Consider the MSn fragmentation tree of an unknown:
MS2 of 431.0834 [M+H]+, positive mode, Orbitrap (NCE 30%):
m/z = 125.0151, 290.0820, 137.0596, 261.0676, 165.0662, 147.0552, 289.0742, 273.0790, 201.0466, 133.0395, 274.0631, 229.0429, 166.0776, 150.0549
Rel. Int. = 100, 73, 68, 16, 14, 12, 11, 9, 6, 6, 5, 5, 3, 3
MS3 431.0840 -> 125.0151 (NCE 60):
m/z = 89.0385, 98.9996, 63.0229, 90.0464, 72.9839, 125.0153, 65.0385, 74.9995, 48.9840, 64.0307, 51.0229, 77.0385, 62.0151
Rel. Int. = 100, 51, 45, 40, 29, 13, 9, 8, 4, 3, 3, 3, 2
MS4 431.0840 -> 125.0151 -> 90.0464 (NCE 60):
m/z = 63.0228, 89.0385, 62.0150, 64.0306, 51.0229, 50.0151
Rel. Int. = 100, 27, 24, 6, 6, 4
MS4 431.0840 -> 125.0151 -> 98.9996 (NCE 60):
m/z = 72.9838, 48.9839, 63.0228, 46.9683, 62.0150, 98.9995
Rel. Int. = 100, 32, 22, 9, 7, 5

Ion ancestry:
C21H20ClN2O4S+ -(C14H14N2O4S)-> C7H6Cl+ -(Cl)-> C7H6+
C21H20ClN2O4S+ -(C14H14N2O4S)-> C7H6Cl+ -(C2H2)-> C5H4Cl+
Q: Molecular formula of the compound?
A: C21H19ClN2O4S
Q: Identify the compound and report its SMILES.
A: COc1cccc(C=NNS(=O)(=O)c2ccccc2)c1OCc1cccc(Cl)c1
